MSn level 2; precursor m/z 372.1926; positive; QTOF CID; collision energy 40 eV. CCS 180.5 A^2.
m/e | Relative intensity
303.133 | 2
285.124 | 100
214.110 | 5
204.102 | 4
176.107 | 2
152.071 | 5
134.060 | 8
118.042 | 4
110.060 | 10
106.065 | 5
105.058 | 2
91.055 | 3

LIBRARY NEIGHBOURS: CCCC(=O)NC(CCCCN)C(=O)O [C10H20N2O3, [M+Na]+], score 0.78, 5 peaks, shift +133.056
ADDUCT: [M+H]+
FORMULA: C20H25N3O4
FRAGMENTS: 285.124 C16H17N2O3+, 214.110 C13H14N2O+, 204.102 C12H14NO2+, 152.071 C8H10NO2+, 134.060 C8H8NO+, 110.060 C6H8NO+, 106.065 C7H8N+
NEUTRAL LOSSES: C4H9NO (morpholine) to 285.124
SMILES: Cc1noc(C)c1CCC(=O)NCc1ccc(C(=O)N2CCOCC2)cc1
